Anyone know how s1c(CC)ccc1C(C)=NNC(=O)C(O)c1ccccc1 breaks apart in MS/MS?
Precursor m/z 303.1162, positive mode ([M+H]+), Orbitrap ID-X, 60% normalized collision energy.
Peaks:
+++, >30%:
95.049,104.049 [C7H6N+],132.044 [C8H6NO+],138.037 [C7H8NS+],152.053 [C8H10NS+],154.068 [C8H12NS+]
++, 5-30%:
42.034 [C2H4N+],85.010 [C4H5S+],91.054 [C7H7+],97.010 [C5H5S+],105.044,106.065 [C7H8N+],113.042 [C6H9S+],125.042,137.029 [C7H7NS+],137.042 [C8H9S+],139.045 [C7H9NS+],153.060 [C8H11NS+],201.073,257.111 [C15H17N2S+]
